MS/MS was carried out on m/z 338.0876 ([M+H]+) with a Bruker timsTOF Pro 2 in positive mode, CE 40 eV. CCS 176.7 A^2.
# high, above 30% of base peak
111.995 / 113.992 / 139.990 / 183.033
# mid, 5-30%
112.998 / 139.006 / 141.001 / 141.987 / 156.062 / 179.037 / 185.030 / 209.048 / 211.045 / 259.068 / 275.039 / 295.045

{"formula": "C16H14ClF2N3O", "smiles": "O=C(c1cc(Cl)ccn1)N1CCN(c2cccc(F)c2F)CC1"}
